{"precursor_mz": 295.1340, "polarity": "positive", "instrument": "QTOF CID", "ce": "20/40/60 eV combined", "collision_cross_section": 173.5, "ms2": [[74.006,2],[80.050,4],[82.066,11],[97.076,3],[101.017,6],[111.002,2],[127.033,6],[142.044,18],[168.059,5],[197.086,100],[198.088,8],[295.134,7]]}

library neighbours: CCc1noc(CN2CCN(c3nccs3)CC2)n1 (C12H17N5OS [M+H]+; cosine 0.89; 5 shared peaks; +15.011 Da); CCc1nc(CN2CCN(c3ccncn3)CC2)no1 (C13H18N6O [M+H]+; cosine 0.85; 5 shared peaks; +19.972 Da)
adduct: [M+H]+
neutral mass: 294.1263
formula: C12H18N6OS
fragments: 197.086 C8H13N4S+; 168.059 C7H10N3S+; 142.044 C5H8N3S+; 127.033 C5H7N2S+; 101.017 C3H5N2S+; 97.076 C5H9N2+; 82.066 C5H8N+; 80.050 C5H6N+
smiles: CCc1noc(CN2CCN(c3nc(C)ns3)CC2)n1
